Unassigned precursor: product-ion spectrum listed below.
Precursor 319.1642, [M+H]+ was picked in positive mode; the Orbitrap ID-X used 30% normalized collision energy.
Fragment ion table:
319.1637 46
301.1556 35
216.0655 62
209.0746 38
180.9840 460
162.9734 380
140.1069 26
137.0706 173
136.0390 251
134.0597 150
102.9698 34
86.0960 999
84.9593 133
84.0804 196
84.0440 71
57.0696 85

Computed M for [M+H]+: 319.1642 - 1.0073 = 318.1569
5 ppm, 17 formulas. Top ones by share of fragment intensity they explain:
C11H23N6O3P 0.0 ppm, 65%
C10H19FN8O3 +1.6 ppm, 65%
C17H22N2O4 -3.2 ppm, 65%
Result: C17H22N2O4 (-3.2 ppm, RDBE 8). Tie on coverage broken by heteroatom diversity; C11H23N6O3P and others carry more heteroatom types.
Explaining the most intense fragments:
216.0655 C12H10NO3+, loss of C5H13NO
137.0706 C7H9N2O+, loss of C10H14O3
136.0390 C7H6NO2+, loss of C10H17NO2
134.0597 C8H8NO+, loss of C9H15NO3
86.0960 C5H12N+, loss of C12H11NO4
84.0804 C5H10N+, loss of C12H13NO4
84.0440 C4H6NO+, loss of C13H17NO3
57.0696 C4H9+, loss of C13H14N2O4; butyl cation
Product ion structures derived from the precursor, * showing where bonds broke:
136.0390 *Nc1ccc(*)c(C(=O)O)c1
86.0960 *CN(*)CC(C)C
84.0804 *CN(*)CC(C)C
84.0440 *C1CC(=O)N(*)C1
Correct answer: Cc1ccc(NC(=O)C2CC(=O)N(CC(C)C)C2)cc1C(=O)O with formula C17H22N2O4
